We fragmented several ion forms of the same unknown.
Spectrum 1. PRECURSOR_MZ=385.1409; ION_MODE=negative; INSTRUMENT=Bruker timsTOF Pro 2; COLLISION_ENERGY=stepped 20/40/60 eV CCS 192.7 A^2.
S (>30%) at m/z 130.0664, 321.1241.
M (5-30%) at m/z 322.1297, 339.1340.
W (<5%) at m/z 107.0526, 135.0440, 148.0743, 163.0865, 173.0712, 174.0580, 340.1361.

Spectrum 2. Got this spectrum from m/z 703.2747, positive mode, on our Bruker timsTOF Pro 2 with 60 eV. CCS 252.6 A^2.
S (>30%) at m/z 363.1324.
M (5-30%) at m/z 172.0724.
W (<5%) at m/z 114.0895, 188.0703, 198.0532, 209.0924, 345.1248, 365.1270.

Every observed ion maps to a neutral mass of 340.1427 from 385.1409 as [M+HCOO]-, 340.1427 from 703.2747 as [2M+Na]+.
Q: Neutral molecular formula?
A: C19H20N2O4
Q: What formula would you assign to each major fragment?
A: from the [2M+Na]+ precursor, 363.1324 C19H20N2NaO4+
Q: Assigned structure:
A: O=C(NCCc1ccc2c(c1)OCO2)NC1c2ccccc2CC1O
